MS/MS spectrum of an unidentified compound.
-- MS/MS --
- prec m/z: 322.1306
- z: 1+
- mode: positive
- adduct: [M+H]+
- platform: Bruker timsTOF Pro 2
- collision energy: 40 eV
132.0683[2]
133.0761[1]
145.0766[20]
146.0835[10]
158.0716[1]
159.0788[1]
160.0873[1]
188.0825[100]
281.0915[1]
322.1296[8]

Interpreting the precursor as [M+H]+ gives M = 322.1306 - 1.0073, i.e. 321.1233 Da.
Formula: C17H15N5O2, +2.3 ppm, RDBE 13 (one of 46 candidates at 10 ppm).
Product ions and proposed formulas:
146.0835 C9H10N2+, loss of C8H6N3O2
145.0766 C9H9N2+, loss of C8H7N3O2
Substructures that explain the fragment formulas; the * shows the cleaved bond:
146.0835 *Cc1c(C)nc2ccccn12
145.0766 *Cc1c(C)nc2ccccn12
Answer: C17H15N5O2, Cc1nc2ccccn2c1Cn1c(=O)c(C#N)cn(C2CC2)c1=O
